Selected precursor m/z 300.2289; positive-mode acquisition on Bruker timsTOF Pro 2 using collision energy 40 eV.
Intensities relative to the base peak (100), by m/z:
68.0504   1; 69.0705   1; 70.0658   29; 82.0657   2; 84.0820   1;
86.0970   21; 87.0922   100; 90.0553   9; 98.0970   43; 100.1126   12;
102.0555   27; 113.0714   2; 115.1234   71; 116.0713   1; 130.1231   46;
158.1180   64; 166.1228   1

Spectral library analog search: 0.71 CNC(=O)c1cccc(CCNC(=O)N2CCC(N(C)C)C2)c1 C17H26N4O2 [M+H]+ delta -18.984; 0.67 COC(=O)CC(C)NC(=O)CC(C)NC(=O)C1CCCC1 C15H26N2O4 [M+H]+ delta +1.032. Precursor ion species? [M+H]+. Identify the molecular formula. C15H29N3O3. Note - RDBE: 3. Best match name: N-[(2S)-1-[3-(dimethylamino)pyrrolidin-1-yl]-4-methyl-1-oxopentan-2-yl]-2-methoxyacetamide. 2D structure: COCC(=O)NC(CC(C)C)C(=O)N1CCC(N(C)C)C1.
